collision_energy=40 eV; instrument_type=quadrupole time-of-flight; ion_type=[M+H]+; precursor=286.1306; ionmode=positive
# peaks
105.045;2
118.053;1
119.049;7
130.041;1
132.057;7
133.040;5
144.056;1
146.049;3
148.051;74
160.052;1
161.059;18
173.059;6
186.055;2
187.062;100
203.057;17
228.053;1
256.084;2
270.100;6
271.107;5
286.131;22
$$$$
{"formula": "C14H15N5O2", "groups": "pyridine, pyrimidine", "smiles": "CC(C)(C)c1nc(Cn2cnc3cnccc3c2=O)no1", "name": "3-[(5-tert-butyl-1,2,4-oxadiazol-3-yl)methyl]-3H,4H-pyrido[3,4-d]pyrimidin-4-one"}
